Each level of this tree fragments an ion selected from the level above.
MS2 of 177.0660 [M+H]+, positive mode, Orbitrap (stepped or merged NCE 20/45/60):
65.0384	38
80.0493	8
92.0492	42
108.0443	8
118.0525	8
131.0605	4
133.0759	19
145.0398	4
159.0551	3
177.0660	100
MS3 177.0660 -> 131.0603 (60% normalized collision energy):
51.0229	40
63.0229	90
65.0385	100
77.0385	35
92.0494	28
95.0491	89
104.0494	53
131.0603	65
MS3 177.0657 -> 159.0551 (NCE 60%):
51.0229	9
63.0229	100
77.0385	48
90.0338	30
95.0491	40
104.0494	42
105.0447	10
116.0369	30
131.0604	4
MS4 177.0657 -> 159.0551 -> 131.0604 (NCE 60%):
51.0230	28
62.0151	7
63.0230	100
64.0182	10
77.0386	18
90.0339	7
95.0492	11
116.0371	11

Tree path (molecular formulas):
C9H9N2O2+ -(CH2O2)-> C8H7N2+
C9H9N2O2+ -(H2O)-> C9H7N2O+ -(CO)-> C8H7N2+
Question: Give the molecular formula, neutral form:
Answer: C9H8N2O2
Question: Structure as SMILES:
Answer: Cc1[nH]nc2ccc(C(=O)O)cc12
